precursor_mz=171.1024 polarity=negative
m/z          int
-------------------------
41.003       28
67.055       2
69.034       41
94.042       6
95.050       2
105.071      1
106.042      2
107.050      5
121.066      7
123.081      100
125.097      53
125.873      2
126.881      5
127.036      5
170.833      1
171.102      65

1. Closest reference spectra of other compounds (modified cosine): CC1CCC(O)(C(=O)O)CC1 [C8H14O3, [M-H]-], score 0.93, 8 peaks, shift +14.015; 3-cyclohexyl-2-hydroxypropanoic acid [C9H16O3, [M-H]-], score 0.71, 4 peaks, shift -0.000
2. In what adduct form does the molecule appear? [M-H]-
3. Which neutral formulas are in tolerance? C9H16O3 (-1.6 ppm)
4. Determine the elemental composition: C9H16O3
5. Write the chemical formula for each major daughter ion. 125.097 C8H13O-; 123.081 C8H11O-; 69.034 C4H5O-
6. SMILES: CCC1CCC(O)(C(=O)O)CC1
7. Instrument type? Orbitrap ID-X, MSn scans merged into one pseudo-MS2
8. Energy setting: NCE 20/30/40/60 merged
